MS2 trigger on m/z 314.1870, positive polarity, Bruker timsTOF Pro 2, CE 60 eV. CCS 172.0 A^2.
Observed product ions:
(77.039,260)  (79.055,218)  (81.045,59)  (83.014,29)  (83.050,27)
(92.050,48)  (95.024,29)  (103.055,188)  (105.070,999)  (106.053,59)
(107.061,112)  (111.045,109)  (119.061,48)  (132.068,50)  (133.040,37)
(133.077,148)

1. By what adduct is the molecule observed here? [M+H]+
2. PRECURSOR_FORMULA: C18H24N3O2+
3. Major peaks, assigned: 105.070 C8H9+; 79.055 C6H7+; 77.039 C6H5+
4. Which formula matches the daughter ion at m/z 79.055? C6H7+
5. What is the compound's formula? C18H23N3O2
6. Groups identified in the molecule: amide, benzene ring, imidazole
7. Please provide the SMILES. Cc1ccccc1CN(C)C(=O)C1CCCOC1c1ncc[nH]1
